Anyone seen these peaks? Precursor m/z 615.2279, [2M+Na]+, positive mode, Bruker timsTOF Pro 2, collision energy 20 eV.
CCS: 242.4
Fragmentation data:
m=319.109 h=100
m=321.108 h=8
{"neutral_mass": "296.1195", "formula": "C14H20N2O3S"}
